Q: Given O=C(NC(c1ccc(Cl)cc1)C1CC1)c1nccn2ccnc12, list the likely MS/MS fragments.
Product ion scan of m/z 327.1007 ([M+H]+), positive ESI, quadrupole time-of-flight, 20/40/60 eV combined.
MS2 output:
Strong: 125.016 [C7H6Cl+]; 129.070 [C10H9+]; 130.078 [C10H10+]; 165.047 [C10H10Cl+] | Medium: 115.055 [C9H7+]; 118.040 [C6H4N3+]; 127.055 [C10H7+]; 128.062 [C10H8+]; 163.062 [C7H7N4O+]; 327.101 [C17H16ClN4O+]
